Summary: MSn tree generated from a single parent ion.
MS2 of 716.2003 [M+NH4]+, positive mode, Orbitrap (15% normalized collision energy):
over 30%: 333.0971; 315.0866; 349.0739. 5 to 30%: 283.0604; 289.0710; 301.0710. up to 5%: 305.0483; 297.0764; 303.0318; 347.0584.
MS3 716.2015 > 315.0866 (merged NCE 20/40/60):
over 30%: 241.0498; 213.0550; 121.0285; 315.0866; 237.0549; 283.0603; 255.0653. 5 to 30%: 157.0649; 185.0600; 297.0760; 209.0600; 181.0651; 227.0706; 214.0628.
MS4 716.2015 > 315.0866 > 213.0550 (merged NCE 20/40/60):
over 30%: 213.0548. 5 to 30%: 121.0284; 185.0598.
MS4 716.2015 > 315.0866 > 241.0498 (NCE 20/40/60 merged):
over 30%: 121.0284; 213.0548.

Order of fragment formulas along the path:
C34H38NO14S+ -(C17H23NO8S)-> C17H15O6+ -(C4H6O3)-> C13H9O3+
C34H38NO14S+ -(C17H23NO8S)-> C17H15O6+ -(C3H6O2)-> C14H9O4+
What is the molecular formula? C34H34O14S. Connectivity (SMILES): COC(=O)CC1CC2(SC34CC(CC(=O)OC)OC(C)C3(O)C(=O)c3c(O)cccc3C4=O)C(=O)c3cccc(O)c3C(=O)C2(O)C(C)O1. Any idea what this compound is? (-)-BE-52440A.
